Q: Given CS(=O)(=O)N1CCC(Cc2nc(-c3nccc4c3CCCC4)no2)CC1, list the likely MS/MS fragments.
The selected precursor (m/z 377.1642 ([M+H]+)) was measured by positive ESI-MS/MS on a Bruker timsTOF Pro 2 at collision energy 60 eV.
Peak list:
175.1024;7 174.1034;52[C10H12N3+] 160.0434;17[C6H10NO2S+] 159.0913;7 157.0765;100 155.0611;8 147.0851;4 146.0721;6[C8H8N3+]
142.0532;13 132.0813;13[C9H10N+] 130.0660;35[C9H8N+] 117.0579;9[C8H7N+] 103.0545;5[C8H7+] 82.0655;19[C5H8N+] 80.0498;5[C5H6N+]
